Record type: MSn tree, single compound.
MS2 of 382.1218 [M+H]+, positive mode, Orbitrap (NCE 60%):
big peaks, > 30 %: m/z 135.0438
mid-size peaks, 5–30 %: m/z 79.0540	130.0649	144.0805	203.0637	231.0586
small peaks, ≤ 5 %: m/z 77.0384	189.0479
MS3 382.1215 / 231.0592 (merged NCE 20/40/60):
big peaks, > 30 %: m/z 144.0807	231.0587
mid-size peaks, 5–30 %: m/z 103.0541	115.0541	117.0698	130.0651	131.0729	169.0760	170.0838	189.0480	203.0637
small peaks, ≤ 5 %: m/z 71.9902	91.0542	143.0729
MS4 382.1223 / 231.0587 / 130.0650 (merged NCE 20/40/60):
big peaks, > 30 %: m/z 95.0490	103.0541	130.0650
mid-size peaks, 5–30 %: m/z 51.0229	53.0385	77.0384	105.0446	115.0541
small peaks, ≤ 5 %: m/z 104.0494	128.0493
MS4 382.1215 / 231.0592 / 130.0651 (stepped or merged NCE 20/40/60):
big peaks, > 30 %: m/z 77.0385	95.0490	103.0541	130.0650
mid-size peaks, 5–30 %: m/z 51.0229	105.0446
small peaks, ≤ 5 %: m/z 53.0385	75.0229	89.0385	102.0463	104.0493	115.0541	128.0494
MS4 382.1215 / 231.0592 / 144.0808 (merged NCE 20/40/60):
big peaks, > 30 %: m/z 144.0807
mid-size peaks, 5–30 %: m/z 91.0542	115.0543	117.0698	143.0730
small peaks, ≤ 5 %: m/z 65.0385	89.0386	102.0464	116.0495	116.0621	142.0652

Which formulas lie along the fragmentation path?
C20H20N3O3S+, minus C8H9NO2 gives C12H11N2OS+, minus C3H3NOS gives C9H8N+
C20H20N3O3S+, minus C8H9NO2 gives C12H11N2OS+, minus C3H3NOS gives C9H8N+
- Empirical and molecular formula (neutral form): C20H19N3O3S
- Structure, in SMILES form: Cc1ccccc1-n1ccnc1SCC(=O)NCc1ccc2c(c1)OCO2
